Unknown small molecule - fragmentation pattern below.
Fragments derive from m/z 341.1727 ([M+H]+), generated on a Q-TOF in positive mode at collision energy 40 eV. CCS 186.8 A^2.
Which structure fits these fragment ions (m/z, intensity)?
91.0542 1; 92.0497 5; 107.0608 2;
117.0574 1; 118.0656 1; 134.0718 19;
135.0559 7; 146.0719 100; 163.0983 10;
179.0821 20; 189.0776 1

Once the [M+H]+ adduct is accounted for, M = 341.1727 - 1.0073 = 340.1654 Da.
For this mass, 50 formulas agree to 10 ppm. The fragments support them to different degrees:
C14H21FN6O3 -1.4 ppm, 100%
C17H20N6O2 +1.9 ppm, 100%
C12H21ClN10 +4.4 ppm, 100%
C16H24N2O6 +5.8 ppm, 100%
Fragment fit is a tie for C17H20N6O2 and C12H21ClN10. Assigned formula C17H20N6O2 (+1.9 ppm, RDBE 11).
Peak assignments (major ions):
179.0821 C9H11N2O2+, loss of C8H10N4
163.0983 C8H11N4+, loss of C9H10N2O2
146.0719 C8H8N3+, loss of C9H13N3O2
135.0559 C7H7N2O+, loss of C10H14N4O
134.0718 C7H8N3+, loss of C10H13N3O2
92.0497 C6H6N+, loss of C11H15N5O2
These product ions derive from Cc1ccc2nnc(CNC(=O)c3n[nH]c4c3CC(C)OC4C)n2c1, molecular formula C17H20N6O2.
